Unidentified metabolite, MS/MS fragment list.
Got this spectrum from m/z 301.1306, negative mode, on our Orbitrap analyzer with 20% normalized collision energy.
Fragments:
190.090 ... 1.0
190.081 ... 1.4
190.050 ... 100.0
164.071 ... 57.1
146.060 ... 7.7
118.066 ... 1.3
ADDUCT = [M-H]-
FORMULA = C15H18N4O3
SMILES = C(CC(=O)O)c1cccc(NC(=O)Nc2ccn(CC)n2)c1
